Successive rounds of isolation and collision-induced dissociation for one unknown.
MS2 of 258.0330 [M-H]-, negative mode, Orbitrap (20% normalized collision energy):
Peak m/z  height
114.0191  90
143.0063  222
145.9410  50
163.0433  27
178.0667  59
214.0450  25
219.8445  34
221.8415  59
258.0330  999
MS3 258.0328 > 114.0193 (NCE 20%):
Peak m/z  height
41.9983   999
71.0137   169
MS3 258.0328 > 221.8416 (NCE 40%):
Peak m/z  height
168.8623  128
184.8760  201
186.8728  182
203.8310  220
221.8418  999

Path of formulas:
C11H10ClFNO3- -(C7H6ClF)-> C4H4NO3-
1. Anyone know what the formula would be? C11H11ClFNO3
2. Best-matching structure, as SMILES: Cc1cc(C(=O)NC(C)C(=O)O)c(Cl)cc1F
